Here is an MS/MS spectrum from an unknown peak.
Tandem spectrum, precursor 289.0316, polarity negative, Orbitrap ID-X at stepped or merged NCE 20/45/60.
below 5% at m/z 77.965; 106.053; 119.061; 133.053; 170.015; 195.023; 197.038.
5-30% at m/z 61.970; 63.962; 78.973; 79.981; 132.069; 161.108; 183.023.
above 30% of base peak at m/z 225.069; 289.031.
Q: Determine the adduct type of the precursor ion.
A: [M-H]-
Q: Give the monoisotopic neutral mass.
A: 290.0395
Q: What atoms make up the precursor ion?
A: C10H13N2O4S2-
Q: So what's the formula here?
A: C10H14N2O4S2
Q: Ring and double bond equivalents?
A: 5
Q: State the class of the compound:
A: Sulfanilides
Q: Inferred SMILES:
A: NS(=O)(=O)c1ccc(N2CCCCS2(=O)=O)cc1
Q: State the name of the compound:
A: sultiame
